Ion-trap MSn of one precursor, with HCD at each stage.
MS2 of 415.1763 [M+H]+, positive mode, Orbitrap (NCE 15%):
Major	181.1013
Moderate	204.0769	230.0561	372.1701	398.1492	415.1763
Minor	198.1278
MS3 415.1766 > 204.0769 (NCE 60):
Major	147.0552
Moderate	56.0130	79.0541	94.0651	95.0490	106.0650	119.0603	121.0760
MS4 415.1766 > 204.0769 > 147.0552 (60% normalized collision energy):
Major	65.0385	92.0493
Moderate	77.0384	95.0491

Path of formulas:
C24H23N4O3+ -(C14H13NO)-> C10H10N3O2+ -(C2H3NO)-> C8H7N2O+
- Anyone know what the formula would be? C24H22N4O3
- SMILES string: Cc1ccc(-c2cccc(CNC(=O)Nc3cccc(N4C(=O)CNC4=O)c3)c2)cc1
